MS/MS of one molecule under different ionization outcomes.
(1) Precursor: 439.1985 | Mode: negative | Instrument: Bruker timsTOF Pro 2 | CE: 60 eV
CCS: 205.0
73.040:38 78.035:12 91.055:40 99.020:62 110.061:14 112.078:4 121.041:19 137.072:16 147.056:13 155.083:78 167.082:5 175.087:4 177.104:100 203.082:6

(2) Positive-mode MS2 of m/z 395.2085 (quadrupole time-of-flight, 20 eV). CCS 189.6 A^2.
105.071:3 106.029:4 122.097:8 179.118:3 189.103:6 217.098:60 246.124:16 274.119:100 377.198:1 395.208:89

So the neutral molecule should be 394.2003 from 439.1985 as [M+HCOO]-; 394.2012 from 395.2085 as [M+H]+.
Give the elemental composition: C22H26N4O3
Assign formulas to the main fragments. from the [M+HCOO]- precursor, 177.104 C10H13N2O-; 155.083 C7H11N2O2-; 99.020 C3H3N2O2-; 91.055 C7H7-; 73.040 C2H5N2O-
Best-matching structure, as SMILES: c1(C(=O)N2CCCC(C(=O)NCC(=O)NCCc3ccccc3)C2)ccncc1
Which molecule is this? N-(2-phenylethyl)-2-{[1-(pyridine-4-carbonyl)piperidin-3-yl]formamido}acetamide
